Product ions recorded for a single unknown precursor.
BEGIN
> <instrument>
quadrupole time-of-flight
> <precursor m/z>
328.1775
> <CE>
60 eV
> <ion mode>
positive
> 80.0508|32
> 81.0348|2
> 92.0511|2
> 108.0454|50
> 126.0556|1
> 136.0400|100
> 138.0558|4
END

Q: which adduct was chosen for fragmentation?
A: [M+H]+
Q: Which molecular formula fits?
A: C17H21N5O2
Q: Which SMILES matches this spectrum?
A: CCCOc1nc(C)ccc1C(=O)Nc1nn(C(C)C)cc1C#N
